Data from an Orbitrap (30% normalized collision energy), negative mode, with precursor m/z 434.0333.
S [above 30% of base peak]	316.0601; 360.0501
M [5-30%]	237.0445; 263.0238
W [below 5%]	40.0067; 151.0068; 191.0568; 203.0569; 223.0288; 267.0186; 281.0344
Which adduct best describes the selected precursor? [M-H]-. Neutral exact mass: 435.0404. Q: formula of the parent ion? C17H13ClN5O5S-. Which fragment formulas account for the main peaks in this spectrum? 281.0344 C10H9N4O4S-, 263.0238 C10H7N4O3S-, 237.0445 C9H9N4O2S-, 223.0288 C8H7N4O2S-, 203.0569 C9H7N4O2-, 191.0568 C8H7N4O2-. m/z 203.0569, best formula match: C9H7N4O2-. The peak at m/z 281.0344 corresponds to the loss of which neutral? C7H4ClNO. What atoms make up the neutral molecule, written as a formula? C17H14ClN5O5S. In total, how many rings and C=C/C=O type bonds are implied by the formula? 13. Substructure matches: carboxylic acid, amide, thioether, benzene ring, pyrimidine, aryl chloride. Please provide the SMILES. c1ccc(Cl)cc1NC(=O)CSc1nc2[nH]c(=O)c(CCC(=O)O)nc2c(=O)[nH]1.
